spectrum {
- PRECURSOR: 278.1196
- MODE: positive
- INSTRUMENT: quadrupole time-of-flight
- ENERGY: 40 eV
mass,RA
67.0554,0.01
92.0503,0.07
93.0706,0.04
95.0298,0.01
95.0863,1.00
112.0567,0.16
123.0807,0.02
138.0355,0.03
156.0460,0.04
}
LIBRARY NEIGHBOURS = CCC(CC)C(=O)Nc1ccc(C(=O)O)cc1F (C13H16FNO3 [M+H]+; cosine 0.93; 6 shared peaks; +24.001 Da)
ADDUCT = [M+H]+
CANDIDATE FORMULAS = C10H20ClN5S (-1.7 ppm), C15H16FNO3 (+3.3 ppm), C12H21Cl2N3 (+3.9 ppm), C13H13F2N5 (-5.7 ppm); 22 CHNOPSFCl formulas within 10 ppm
FORMULA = C15H16FNO3
FRAGMENTS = 156.0460 C7H7FNO2+; 138.0355 C7H5FNO+; 112.0567 C6H7FN+; 95.0863 C7H11+
SMILES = O=C(O)c1ccc(NC(=O)C2CC3CCC2C3)cc1F
NAME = 4-{bicyclo[2.2.1]heptane-2-amido}-2-fluorobenzoic acid
